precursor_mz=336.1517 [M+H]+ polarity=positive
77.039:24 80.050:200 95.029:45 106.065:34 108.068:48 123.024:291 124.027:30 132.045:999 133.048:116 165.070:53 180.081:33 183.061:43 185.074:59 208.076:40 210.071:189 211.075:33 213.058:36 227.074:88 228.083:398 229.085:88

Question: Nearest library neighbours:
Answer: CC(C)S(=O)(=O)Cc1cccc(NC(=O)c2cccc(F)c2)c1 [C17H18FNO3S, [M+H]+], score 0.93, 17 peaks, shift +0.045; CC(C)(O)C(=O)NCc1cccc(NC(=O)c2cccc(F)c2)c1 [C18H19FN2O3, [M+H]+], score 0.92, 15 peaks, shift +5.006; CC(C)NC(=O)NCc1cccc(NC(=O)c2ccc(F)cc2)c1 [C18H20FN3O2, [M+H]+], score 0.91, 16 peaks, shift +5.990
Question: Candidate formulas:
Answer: C20H18FN3O (+3.1 ppm), C12H22F5N3S (-3.1 ppm), C10H16F3N9O (+4.3 ppm), C12H25F3NO4P (-8.7 ppm); 44 CHNOPSFCl formulas within 10 ppm
Question: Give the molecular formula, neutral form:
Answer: C20H18FN3O
Question: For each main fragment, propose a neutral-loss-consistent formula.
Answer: 228.083 C14H11FNO+; 210.071 C14H9FN+; 132.045 C8H6NO+; 123.024 C7H4FO+; 80.050 C5H6N+
Question: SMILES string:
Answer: O=C(Nc1cccc(CNCc2ccncc2)c1)c1cccc(F)c1
Question: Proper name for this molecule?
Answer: 3-fluoro-N-[3-({[(pyridin-4-yl)methyl]amino}methyl)phenyl]benzamide
Question: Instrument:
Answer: Bruker timsTOF Pro 2
Question: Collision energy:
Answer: 40 eV
Question: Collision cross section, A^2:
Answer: 177.4
